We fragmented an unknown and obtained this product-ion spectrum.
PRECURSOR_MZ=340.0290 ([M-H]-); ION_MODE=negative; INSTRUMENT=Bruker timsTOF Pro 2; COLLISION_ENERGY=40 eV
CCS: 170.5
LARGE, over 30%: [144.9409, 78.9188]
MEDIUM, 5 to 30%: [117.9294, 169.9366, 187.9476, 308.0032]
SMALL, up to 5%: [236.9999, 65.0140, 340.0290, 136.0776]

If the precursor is [M-H]-, then M = 340.0290 + 1.0073 = 341.0363 Da.
Allowing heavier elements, C13H16BrN3O3 fits at -3.6 ppm (RDBE 7).
MS2 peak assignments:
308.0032 C12H11BrN3O2-, loss of methanol (CH4O)
187.9476 C4H3BrN3O-, loss of C9H12O2
169.9366 C4HBrN3-, loss of C9H14O3
144.9409 C3H2BrN2-, loss of C10H13NO3
78.9188 Br-, loss of C13H15N3O3; bromide
Q: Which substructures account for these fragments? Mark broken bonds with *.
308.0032 *C(=O)C1C2CCC(C2)C1NC(=O)c1[nH]ncc1Br
187.9476 *NC(=O)c1[nH]ncc1Br
144.9409 *c1[nH]ncc1Br
The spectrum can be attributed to methyl 3-(4-bromo-1H-pyrazole-5-amido)bicyclo[2.2.1]heptane-2-carboxylate, C13H16BrN3O3, COC(=O)C1C2CCC(C2)C1NC(=O)c1[nH]ncc1Br.
